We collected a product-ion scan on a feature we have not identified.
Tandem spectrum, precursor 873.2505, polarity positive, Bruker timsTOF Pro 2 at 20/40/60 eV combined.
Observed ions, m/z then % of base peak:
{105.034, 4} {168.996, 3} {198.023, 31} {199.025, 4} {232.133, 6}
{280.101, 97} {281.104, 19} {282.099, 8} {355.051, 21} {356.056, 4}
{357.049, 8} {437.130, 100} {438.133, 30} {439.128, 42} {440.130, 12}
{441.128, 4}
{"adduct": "[2M+H]+", "formula": "C21H25ClN2O4S", "groups": "amide, methoxy, sulfonamide, benzene ring, aryl chloride", "smiles": "c1(C(=O)Nc2cc(Cl)ccc2OC)cccc(S(=O)(=O)N(C)C2CCCCC2)c1"}
